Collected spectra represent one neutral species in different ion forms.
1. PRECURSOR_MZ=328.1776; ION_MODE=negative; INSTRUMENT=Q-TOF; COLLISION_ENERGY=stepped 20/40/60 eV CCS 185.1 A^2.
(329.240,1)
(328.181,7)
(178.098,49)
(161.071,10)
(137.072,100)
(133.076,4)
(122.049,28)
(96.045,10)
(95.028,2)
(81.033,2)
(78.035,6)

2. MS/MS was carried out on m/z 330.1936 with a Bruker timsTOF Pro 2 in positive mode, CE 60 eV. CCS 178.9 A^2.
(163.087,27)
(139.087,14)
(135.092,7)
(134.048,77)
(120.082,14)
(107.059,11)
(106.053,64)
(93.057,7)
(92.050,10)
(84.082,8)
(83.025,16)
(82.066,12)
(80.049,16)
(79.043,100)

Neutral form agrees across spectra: 329.1849 from 328.1776 as [M-H]-, 329.1863 from 330.1936 as [M+H]+.
FORMULA	C17H23N5O2
FRAGMENTS	from the [M-H]- precursor, 178.098 C9H12N3O-, 161.071 C9H9N2O-, 137.072 C7H9N2O-, 96.045 C5H6NO-, 78.035 C5H4N-
SMILES	C(=O)(NC(CC)c1ccncc1)N1CCCC(c2nc(C)no2)C1
